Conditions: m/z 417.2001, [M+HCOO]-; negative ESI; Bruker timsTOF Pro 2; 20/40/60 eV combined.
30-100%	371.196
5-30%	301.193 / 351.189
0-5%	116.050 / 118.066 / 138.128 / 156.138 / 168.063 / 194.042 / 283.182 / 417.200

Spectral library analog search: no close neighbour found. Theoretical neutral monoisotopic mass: 372.2025. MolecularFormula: C19H27F3N2O2. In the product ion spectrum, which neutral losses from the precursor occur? CH2O2 (formic acid from the adduct) to 371.196. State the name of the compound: 4-tert-butyl-3-hydroxy-N-(1,1,1-trifluoro-3-phenylpropan-2-yl)piperidine-1-carboxamide. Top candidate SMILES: CC(C)(C)C1CCN(C(=O)NC(Cc2ccccc2)C(F)(F)F)CC1O.
